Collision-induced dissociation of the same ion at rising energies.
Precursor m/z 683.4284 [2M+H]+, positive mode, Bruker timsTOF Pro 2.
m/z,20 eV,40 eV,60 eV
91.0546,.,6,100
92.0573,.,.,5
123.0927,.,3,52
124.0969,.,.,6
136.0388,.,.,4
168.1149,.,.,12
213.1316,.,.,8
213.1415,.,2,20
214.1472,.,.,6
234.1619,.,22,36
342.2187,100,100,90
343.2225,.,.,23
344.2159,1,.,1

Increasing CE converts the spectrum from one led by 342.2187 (C20H28N3O2+) to one led by 91.0546 (C7H7+).
Assign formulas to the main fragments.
342.2187 C20H28N3O2+, 234.1619 C13H20N3O+, 168.1149 C8H14N3O+, 123.0927 C7H11N2+, 91.0546 C7H7+
Chemical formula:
C20H27N3O2
Enter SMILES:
Cc1n[nH]c(C)c1C(C)C(=O)NC1CCCC1OCc1ccccc1
